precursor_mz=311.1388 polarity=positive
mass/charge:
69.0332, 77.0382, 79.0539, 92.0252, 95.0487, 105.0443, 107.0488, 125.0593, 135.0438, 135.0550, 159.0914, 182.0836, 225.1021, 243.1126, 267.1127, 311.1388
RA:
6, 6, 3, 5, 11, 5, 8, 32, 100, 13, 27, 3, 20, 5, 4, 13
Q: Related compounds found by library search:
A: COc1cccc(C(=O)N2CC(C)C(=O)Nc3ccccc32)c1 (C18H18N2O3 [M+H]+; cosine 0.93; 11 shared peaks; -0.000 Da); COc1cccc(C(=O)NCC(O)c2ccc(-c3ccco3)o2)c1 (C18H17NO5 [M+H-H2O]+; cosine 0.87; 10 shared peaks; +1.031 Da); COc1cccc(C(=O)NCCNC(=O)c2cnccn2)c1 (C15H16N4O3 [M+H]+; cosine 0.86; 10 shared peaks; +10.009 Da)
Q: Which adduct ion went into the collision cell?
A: [M+H]+
Q: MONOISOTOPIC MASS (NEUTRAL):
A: 310.1317
Q: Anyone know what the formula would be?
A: C18H18N2O3
Q: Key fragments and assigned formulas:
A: 225.1021 C14H13N2O+, 159.0914 C10H11N2+, 135.0438 C8H7O2+
Q: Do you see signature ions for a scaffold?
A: 135.0438 = methylenedioxybenzyl or methoxybenzoyl; 77.0382 = phenyl
Q: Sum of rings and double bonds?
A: 11
Q: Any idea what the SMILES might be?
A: C1(C)CC(=O)Nc2ccccc2N1C(=O)c1cccc(OC)c1
Q: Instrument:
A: Orbitrap ID-X
Q: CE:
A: stepped or merged NCE 15/20/60
